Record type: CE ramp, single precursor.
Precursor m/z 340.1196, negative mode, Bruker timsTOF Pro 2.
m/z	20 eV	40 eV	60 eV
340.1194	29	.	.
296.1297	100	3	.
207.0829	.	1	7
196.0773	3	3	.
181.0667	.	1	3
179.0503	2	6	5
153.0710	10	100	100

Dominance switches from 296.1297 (C18H18NO3-) to 153.0710 (C12H9-) across the collision energy range.
Which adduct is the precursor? [M-H]-
For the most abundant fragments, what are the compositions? 296.1297 C18H18NO3-, 153.0710 C12H9-
What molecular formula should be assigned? C19H19NO5
Structure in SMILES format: O=C(O)c1ccccc1-c1ccccc1C(=O)NCC1COCCO1
